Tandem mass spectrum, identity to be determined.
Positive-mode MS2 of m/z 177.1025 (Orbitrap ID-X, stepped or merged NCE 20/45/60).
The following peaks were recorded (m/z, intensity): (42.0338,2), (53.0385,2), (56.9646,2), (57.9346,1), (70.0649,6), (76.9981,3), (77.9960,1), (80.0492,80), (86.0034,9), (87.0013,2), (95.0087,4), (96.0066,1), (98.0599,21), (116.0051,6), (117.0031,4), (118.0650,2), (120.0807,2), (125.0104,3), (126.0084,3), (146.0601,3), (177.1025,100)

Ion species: [M+H]+
Molecular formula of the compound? C10H12N2O
Structure, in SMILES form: CN1C(=O)CCC1c1cccnc1
Substance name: cotinine
